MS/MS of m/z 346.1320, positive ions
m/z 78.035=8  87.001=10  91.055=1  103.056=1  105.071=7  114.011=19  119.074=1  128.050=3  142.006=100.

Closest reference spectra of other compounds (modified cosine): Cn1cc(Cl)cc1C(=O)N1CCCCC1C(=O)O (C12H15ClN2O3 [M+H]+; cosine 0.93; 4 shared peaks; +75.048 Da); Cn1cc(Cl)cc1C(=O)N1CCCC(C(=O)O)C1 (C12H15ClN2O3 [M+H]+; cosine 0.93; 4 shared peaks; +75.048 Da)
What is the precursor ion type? [M+H]+
Assigned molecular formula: C18H20ClN3O2
Annotate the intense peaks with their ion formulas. 142.006 C6H5ClNO+, 114.011 C5H5ClN+, 78.035 C5H4N+
What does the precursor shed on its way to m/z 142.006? C12H16N2O
Structure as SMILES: Cn1cc(Cl)cc1C(=O)N1CCCNC(=O)C1Cc1ccccc1
Instrument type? Bruker timsTOF Pro 2
Energy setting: 60 eV
Collision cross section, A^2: 177.2
